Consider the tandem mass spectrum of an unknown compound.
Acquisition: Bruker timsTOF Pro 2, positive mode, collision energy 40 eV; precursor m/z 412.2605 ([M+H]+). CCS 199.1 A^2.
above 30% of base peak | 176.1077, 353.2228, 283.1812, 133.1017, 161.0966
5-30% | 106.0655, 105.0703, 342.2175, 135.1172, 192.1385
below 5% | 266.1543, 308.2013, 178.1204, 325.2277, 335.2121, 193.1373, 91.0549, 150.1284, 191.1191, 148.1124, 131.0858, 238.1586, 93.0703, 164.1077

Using [M+H]+, the arithmetic 412.2605 - 1.0073 gives 411.2532 Da for M.
10 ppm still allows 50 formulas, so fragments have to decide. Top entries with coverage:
C24H33N3O3 +2.5 ppm, 98%
C19H34ClN7O +4.6 ppm, 83%
C18H34N7O2P +5.0 ppm, 86%
C17H30FN9O2 +6.3 ppm, 98%
Tie-break: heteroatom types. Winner C24H33N3O3 (+2.5 ppm, RDBE 10); runner-up C17H30FN9O2 needs more element kinds.
Peak-by-peak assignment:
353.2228 C22H29N2O2+, loss of C2H5NO
283.1812 C18H23N2O+, loss of C6H11NO2
176.1077 C11H14NO+, loss of C13H20N2O2
161.0966 C11H13O+, loss of C13H21N3O2
133.1017 C10H13+, loss of C14H21N3O3
It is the C24H33N3O3 compound drawn as CC(=O)NC12CC3CC(C1)CC(C(=O)NCc1cccc(NC(=O)C(C)C)c1)(C3)C2.
